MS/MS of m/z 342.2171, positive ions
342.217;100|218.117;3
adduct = [M+H]+
neutral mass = 341.2103
candidate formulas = C10H25F2N9O2 (-0.3 ppm), C20H27N3O2 (-1.5 ppm), C15H27F4N3O (+2.3 ppm), C14H33Cl2N5 (-4.3 ppm); 15 CHNOPSFCl formulas within 5 ppm
formula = C20H27N3O2
smiles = CCOc1cc2nccc(N3CC4CN(C)CC4C3)c2cc1OCC
instrument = Orbitrap ID-X
collision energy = 20% (normalized)
